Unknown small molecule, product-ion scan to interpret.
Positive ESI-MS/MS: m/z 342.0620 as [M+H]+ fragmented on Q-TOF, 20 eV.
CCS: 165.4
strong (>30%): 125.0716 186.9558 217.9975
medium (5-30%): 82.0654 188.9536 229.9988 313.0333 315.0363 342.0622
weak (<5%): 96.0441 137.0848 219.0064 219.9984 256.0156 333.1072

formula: C14H17BrFN3O
groups: secondary amine; urea; benzene ring; piperidine; pyrrolidine; aryl fluoride; aryl bromide
smiles: N(C(=O)N(C)Cc1ccc(F)cc1Br)C1C2CNCC21
